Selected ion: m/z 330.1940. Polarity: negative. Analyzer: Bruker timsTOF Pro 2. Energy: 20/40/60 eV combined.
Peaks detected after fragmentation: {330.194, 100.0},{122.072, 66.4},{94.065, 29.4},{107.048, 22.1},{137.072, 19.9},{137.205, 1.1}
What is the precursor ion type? [M-H]-. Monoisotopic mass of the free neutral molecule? 331.2008. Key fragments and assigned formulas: 137.072 C7H9N2O-, 122.072 C6H8N3-, 94.065 C6H8N-. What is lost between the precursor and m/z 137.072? C10H15N3O. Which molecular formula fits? C17H25N5O2. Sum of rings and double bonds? 8. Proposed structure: CCc1nc(C(C)NC(=O)c2cc(C)n(C3CCOC3)c2C)n[nH]1.
